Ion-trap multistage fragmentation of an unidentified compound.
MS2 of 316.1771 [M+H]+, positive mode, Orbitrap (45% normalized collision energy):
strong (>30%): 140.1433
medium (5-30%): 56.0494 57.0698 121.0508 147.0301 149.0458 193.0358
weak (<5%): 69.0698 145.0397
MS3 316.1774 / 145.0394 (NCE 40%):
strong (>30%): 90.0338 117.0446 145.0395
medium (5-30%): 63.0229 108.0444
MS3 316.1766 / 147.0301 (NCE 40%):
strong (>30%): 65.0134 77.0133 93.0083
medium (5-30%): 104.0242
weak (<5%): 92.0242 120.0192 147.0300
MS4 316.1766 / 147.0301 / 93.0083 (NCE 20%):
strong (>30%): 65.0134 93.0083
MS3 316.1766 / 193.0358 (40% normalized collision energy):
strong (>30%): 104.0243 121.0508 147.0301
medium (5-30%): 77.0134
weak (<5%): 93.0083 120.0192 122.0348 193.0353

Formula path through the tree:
C16H22N5O2+, minus C10H19NO gives C6H3N4O+, minus C2H2N2 gives C4HN2O+
State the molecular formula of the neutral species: C16H21N5O2. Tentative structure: CC(C)(C)C1CCN(C(=O)c2nc3cncnc3[nH]c2=O)CC1.
